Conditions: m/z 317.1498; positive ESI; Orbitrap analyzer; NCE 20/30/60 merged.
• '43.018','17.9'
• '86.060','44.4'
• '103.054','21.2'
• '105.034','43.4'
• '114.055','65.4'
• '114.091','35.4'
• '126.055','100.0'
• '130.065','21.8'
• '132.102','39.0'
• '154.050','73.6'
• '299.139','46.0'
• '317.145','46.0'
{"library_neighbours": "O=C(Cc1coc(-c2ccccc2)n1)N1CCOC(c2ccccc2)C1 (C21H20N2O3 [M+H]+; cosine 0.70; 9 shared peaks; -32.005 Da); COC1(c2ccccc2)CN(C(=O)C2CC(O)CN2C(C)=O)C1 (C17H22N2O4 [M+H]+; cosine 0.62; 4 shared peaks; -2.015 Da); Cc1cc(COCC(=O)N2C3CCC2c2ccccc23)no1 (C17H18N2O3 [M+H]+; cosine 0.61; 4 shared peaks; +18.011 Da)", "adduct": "[M+H]+", "neutral_mass": "316.1423", "formula": "C17H20N2O4", "precursor_ion": "C17H21N2O4+", "fragments": "299.139 C17H19N2O3+; 132.102 C6H14NO2+; 126.055 C6H8NO2+; 114.055 C5H8NO2+; 86.060 C4H8NO+", "neutral_losses": "H2O (water) to 299.139", "smiles": "O=C(Cc1cc(-c2ccccc2)on1)N1CCOCC1CCO"}
